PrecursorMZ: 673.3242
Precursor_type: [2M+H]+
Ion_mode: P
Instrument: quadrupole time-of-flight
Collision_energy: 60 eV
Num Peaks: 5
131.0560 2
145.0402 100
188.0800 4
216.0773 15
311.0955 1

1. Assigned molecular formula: C19H20N4O2
2. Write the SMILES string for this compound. CCc1ccccc1NC(=O)CN(C)C(=O)c1ccc2[nH]cnc2c1
